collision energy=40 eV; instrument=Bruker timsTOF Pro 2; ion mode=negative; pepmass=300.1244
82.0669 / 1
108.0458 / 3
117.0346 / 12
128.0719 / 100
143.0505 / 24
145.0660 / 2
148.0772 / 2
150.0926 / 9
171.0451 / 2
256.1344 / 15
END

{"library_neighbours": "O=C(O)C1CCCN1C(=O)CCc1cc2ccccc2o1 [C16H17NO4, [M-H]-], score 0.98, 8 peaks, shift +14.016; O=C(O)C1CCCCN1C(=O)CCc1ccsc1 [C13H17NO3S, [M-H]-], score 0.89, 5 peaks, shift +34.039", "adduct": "[M-H]-", "formula": "C17H19NO4", "fragments": "256.1344 C16H18NO2-; 143.0505 C10H7O-; 128.0719 C6H10NO2-", "neutral_losses": "CO2 (carbon dioxide) to 256.1344", "smiles": "O=C(O)C1CCCCN1C(=O)CCc1cc2ccccc2o1"}
